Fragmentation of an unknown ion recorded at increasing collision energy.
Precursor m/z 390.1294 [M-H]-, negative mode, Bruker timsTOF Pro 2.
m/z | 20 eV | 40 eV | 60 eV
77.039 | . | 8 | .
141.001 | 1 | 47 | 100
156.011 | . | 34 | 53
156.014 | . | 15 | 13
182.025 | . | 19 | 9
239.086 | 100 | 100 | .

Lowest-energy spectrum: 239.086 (C11H15N2O2S-) on top. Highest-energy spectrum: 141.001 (C6H5O2S-) on top.
Q: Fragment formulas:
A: 239.086 C11H15N2O2S-; 141.001 C6H5O2S-
Q: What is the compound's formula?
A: C19H22FN3O3S
Q: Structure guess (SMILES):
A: O=C(NCc1ccc(F)cc1)N1CCCN(S(=O)(=O)c2ccccc2)CC1
